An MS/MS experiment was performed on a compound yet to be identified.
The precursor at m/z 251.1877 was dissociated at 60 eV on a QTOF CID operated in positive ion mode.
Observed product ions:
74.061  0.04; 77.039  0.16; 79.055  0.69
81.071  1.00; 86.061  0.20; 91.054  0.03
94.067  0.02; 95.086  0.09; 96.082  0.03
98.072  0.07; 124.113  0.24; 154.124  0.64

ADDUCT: [M+H]+
FORMULA: C13H22N4O
SMILES: C1CCC2(C1)CN(Cc1nnc(C)n1C)CCO2
NAME: 9-[(4,5-dimethyl-4H-1,2,4-triazol-3-yl)methyl]-6-oxa-9-azaspiro[4.5]decane
